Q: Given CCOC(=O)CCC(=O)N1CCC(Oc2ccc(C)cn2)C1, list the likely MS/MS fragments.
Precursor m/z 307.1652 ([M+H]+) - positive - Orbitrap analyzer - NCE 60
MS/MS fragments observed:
ions = [(55.0175, 18, "C3H3O+"), (70.0647, 100, "C4H8N+"), (73.0280, 23, "C3H5O2+"), (96.0439, 12, "C5H6NO+"), (101.0228, 64, "C4H5O3+"), (110.0595, 56, "C6H8NO+"), (124.0751, 20, "C7H10NO+"), (152.0700, 35, "C8H10NO2+")]
